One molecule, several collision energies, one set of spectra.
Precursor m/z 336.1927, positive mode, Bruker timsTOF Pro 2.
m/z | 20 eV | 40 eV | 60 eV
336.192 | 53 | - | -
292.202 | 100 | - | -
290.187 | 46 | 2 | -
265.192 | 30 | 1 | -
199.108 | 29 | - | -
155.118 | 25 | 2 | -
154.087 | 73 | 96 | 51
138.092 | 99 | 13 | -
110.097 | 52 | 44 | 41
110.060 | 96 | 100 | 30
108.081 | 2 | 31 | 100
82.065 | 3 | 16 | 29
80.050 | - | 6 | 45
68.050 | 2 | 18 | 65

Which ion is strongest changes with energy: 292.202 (C16H26N3O2+) at the low end, 108.081 (C7H10N+) at the high end.
Q: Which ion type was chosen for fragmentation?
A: [M+H]+
Q: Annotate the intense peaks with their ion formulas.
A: 292.202 C16H26N3O2+; 290.187 C16H24N3O2+; 199.108 C9H15N2O3+; 155.118 C8H15N2O+; 154.087 C8H12NO2+; 138.092 C8H12NO+; 110.097 C7H12N+; 110.060 C6H8NO+
Q: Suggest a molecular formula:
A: C17H25N3O4
Q: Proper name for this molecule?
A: 1-cyclopropyl-5-{[(3,5-diethyl-1,2-oxazol-4-yl)methyl]carbamoyl}pyrrolidine-2-carboxylic acid
Q: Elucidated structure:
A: CCc1noc(CC)c1CNC(=O)C1CCC(C(=O)O)N1C1CC1
